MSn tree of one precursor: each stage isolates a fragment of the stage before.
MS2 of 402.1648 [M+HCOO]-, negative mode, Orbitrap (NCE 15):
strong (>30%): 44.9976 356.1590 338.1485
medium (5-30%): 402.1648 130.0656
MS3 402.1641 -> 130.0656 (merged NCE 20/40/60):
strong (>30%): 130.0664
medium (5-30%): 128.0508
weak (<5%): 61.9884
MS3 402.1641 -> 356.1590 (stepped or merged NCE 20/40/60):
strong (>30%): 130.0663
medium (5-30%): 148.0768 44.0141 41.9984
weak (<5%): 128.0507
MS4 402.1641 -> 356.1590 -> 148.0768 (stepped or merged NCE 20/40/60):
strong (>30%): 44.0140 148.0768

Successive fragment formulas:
C18H23F3N3O4- -(C9H15F3N2O4)-> C9H8N-
C18H23F3N3O4- -(CH2O2)-> C17H21F3N3O2- -(C8H11F3N2O)-> C9H10NO-
Q: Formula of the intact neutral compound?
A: C17H22F3N3O2
Q: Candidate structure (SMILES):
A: O=C(NCC1CCN(CC(F)(F)F)C1)NC1c2ccccc2CC1O
